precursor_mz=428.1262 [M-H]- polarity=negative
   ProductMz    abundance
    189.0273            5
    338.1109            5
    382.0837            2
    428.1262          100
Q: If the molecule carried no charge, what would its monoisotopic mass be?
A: 429.1334
Q: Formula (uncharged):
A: C19H22F3N3O3S
Q: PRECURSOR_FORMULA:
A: C19H21F3N3O3S-
Q: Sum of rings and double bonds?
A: 9
Q: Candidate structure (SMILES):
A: CCOC(=O)c1c(NC(=O)Cn2nc(C(F)(F)F)cc2C)sc2c1CCC(C)C2
Q: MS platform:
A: Orbitrap ID-X
Q: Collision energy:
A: 20% (normalized)
